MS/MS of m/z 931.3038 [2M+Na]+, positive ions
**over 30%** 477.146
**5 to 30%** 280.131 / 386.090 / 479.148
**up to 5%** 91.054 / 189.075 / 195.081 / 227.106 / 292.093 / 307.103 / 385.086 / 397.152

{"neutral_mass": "454.1562", "formula": "C24H26N2O5S", "fragments": "280.131 C16H19NNaO2+, 91.054 C7H7+", "rdbe": "13", "groups": "amide, methoxy, aniline nitrogen, sulfonamide, benzene ring", "smiles": "COc1cc(CN(C)C(=O)c2ccccc2NS(C)(=O)=O)ccc1OCc1ccccc1", "instrument": "Bruker timsTOF Pro 2", "collision_energy": "60 eV", "ccs": "282.9"}
